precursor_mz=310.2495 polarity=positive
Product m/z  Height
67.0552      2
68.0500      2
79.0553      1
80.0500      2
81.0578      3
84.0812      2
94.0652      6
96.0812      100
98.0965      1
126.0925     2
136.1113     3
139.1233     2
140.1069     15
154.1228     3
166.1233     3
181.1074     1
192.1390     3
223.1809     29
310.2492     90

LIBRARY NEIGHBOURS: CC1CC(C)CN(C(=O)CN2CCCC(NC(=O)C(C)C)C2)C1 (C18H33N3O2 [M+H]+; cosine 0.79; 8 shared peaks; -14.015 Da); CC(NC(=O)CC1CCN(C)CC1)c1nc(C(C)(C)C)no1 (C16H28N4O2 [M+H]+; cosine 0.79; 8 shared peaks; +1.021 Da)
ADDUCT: [M+H]+
FORMULA: C17H31N3O2
PRECURSOR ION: C17H32N3O2+
SMILES: CN1CCC(CC(=O)NC2CCCC2N2CCC(O)C2)CC1
INSTRUMENT: Bruker timsTOF Pro 2
COLLISION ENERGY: stepped 20/40/60 eV
CCS: 180.3
